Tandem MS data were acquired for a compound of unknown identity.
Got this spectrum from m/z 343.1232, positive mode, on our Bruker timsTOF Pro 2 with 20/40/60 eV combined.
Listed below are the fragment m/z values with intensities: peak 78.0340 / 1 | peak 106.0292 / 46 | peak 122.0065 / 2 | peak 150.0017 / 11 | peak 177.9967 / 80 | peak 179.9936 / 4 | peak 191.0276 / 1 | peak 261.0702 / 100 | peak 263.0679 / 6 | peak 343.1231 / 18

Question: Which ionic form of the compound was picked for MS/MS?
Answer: [M+H]+
Question: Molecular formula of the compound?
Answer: C17H18N4O2S
Question: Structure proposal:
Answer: Cc1cnn(CC2CCCN2C(=O)c2csc(-c3ccco3)n2)c1
Question: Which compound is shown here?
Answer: 2-(furan-2-yl)-4-{2-[(4-methyl-1H-pyrazol-1-yl)methyl]pyrrolidine-1-carbonyl}-1,3-thiazole
